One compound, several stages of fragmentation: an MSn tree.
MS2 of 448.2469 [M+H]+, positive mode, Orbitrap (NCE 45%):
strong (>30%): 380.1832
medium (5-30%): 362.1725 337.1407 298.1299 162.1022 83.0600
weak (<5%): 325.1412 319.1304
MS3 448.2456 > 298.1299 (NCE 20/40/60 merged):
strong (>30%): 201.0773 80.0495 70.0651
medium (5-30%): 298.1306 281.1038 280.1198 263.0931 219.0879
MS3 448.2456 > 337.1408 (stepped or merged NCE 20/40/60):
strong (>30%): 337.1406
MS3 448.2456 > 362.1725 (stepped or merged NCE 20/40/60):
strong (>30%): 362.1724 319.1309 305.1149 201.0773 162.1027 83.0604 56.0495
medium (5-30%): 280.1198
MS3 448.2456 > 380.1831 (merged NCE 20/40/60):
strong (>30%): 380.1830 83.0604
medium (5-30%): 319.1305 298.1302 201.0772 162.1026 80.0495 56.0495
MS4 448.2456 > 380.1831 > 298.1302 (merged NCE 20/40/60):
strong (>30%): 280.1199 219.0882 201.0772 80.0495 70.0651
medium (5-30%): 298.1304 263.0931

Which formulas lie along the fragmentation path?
C24H30N7O2+ -(C7H13N)-> C17H17N6O2+
C24H30N7O2+ -(C5H10O)-> C19H20N7O+
C24H30N7O2+ -(C5H8)-> C19H22N7O2+
1. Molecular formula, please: C24H29N7O2
2. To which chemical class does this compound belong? Piperazines
3. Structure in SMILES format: CC(=O)c1c(C)c2cnc(Nc3ccc(N4CCNCC4)cn3)nc2n(C2CCCC2)c1=O
4. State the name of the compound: Palbociclib
